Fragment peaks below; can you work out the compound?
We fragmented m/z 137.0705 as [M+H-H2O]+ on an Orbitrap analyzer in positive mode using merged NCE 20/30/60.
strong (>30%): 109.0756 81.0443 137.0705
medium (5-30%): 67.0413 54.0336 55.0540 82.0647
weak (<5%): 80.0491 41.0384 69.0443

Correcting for [M+H-H2O]+, the parent compound comes out at 137.0705 + 17.0033 = 154.0738 Da.
Formula: C7H10N2O2 | error -2.9 ppm | RDBE 4 | only hit within 5 ppm
Major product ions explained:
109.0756 C6H9N2+, loss of carbon monoxide (CO)
81.0443 C4H5N2+, loss of C3H4O
80.0491 C5H6N+, loss of C2H3NO
55.0540 C4H7+, loss of C3H2N2O
41.0384 C3H5+, loss of C4H4N2O
Annotated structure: 3-(1H-imidazol-4-yl)-2-methylpropanoic acid (C7H10N2O2), CC(Cc1cnc[nH]1)C(=O)O
Compound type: Organoheterocyclic compounds / Azoles
